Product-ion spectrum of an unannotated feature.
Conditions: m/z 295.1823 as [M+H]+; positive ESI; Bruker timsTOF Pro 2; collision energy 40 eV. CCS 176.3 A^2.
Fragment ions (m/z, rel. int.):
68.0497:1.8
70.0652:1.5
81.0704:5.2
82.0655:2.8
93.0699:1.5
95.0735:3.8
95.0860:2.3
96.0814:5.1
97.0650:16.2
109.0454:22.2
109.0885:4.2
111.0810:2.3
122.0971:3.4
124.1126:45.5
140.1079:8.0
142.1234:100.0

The [M+H]+ assignment implies a neutral mass of 295.1823 - 1.0073 = 294.1750 Da.
Q: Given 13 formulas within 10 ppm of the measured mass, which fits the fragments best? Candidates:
C16H23FN2O2 +2.3 ppm, 98%
C16H26N2OS -5.3 ppm, 88%
C19H22N2O +6.2 ppm, 88%
C9H20F2N8O +7.5 ppm, 90%
Going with C16H23FN2O2 here - most fragments fit it, +2.3 ppm off, RDBE 6.
Identify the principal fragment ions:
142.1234 C8H16NO+, loss of C8H8FNO
140.1079 C8H14NO+, loss of C8H10FNO
124.1126 C8H14N+, loss of C8H10FNO2
109.0885 C7H11N+, loss of C9H13FNO2
109.0454 C7H6F+, loss of C9H18N2O2; fluorobenzyl
97.0650 C6H9O+, loss of C10H15FN2O
96.0814 C6H10N+, loss of C10H14FNO2
95.0735 C6H9N+, loss of C10H15FNO2
81.0704 C6H9+, loss of C10H15FN2O2
Which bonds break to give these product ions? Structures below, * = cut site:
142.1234 *CN1CCC(C(C)O)CC1
140.1079 *CN1CCC(C(C)O)CC1
124.1126 *CN1CCC(C(*)C)CC1
109.0885 *C(C)C1CCN(*)CC1
The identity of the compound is C(=O)(CN1CCC(C(C)O)CC1)NCc1ccc(F)cc1, formula C16H23FN2O2.
